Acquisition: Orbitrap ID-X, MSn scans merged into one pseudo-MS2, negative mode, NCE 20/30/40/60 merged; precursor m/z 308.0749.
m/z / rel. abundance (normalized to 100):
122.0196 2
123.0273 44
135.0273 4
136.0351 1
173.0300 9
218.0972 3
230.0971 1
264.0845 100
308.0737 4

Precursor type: [M-H]-
Neutral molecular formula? C18H15NO2S
Any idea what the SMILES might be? Cc1ccc(SCc2nc3ccccc3cc2C(=O)O)cc1
Which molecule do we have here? 2-{[(4-methylphenyl)sulfanyl]methyl}-3-quinolinecarboxylic acid
